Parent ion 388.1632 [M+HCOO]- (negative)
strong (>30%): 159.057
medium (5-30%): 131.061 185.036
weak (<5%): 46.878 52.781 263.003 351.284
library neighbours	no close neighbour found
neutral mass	343.1644
formula	C17H21N5O3
fragments	185.036 C10H5N2O2-, 159.057 C9H7N2O-, 131.061 C8H7N2-
smiles	CCNC(=O)N1CCN(C(=O)Cn2c(=O)cnc3ccccc32)CC1
name	N-ethyl-4-[2-(2-oxo-1,2-dihydroquinoxalin-1-yl)acetyl]piperazine-1-carboxamide
instrument	Bruker timsTOF Pro 2
collision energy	40 eV
ccs	263.4
